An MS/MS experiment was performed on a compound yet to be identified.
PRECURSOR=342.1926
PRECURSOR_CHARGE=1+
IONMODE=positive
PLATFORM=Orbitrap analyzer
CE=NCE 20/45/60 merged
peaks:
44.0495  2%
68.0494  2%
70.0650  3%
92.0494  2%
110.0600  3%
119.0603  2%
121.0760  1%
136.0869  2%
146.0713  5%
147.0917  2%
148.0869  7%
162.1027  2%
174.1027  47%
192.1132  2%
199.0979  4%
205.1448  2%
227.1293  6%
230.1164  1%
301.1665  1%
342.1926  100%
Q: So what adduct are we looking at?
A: [M+H]+
Q: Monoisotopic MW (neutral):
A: 341.1852
Q: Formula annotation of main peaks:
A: 227.1293 C13H15N4+, 174.1027 C10H12N3+, 148.0869 C8H10N3+
Q: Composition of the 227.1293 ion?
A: C13H15N4+
Q: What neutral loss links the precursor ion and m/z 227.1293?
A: C5H9NO2
Q: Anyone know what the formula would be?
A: C18H23N5O2
Q: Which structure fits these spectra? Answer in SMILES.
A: Cc1noc(C)c1CC(=O)N(C)C1CN(c2cc3c(nn2)CCC3)C1
Q: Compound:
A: N-(1-{5H,6H,7H-cyclopenta[c]pyridazin-3-yl}azetidin-3-yl)-2-(3,5-dimethyl-1,2-oxazol-4-yl)-N-methylacetamide
